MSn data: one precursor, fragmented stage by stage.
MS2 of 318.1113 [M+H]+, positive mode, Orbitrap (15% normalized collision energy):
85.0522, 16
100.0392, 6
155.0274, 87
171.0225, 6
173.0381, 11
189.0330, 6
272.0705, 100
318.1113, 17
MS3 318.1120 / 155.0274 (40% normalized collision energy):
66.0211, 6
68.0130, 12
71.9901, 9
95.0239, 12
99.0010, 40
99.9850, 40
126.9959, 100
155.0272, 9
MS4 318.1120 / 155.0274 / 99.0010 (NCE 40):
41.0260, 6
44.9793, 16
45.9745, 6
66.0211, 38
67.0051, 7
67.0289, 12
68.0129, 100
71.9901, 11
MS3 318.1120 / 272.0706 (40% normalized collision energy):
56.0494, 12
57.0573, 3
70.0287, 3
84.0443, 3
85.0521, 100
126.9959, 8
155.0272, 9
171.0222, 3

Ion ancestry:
C12H20N3O5S+, minus C2H6O gives C10H14N3O4S+
Give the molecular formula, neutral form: C12H19N3O5S
Any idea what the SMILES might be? O=C(OCC)c1cn(CC)nc1S(=O)(=O)N1CCOCC1
Name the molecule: ethyl 1-ethyl-3-(morpholin-4-ylsulfonyl)-1H-pyrazole-4-carboxylate
